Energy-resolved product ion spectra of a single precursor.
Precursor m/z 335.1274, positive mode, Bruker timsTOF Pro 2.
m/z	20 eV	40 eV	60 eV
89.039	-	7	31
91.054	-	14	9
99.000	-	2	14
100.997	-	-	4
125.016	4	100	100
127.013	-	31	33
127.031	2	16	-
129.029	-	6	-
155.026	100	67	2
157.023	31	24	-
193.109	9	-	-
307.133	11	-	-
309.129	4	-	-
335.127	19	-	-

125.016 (C7H6Cl+) becomes the base peak at high energy, while 155.026 (C8H8ClO+) holds that role at low energy.
ADDUCT: [M+H]+
FRAGMENTS: 307.133 C15H20ClN4O+; 155.026 C8H8ClO+; 127.031 C7H8Cl+; 125.016 C7H6Cl+; 99.000 C5H4Cl+; 91.054 C7H7+; 89.039 C7H5+
FORMULA: C16H19ClN4O2
SMILES: COc1cccc(Cl)c1CN1CCN(c2cnn(C)c2)C(=O)C1
NAME: 4-[(2-chloro-6-methoxyphenyl)methyl]-1-(1-methyl-1H-pyrazol-4-yl)piperazin-2-one
